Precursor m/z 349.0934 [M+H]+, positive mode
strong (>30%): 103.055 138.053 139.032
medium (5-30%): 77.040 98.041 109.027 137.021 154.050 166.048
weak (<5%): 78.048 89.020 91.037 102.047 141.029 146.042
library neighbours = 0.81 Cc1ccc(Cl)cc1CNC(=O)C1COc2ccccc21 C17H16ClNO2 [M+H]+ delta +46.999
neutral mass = 348.0852
formula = C15H16ClF3N2O2
fragments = 166.048 C6H7F3NO+, 138.053 C5H7F3N+, 137.021 C5H4F3O+, 89.020 C4H3F2+
name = (3S,4S)-1-[2-(2-chloro-3-methylphenyl)acetyl]-4-(trifluoromethyl)pyrrolidine-3-carboxamide
smiles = Cc1cccc(CC(=O)N2CC(C(N)=O)C(C(F)(F)F)C2)c1Cl
instrument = Bruker timsTOF Pro 2
collision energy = 60 eV
ccs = 171.1
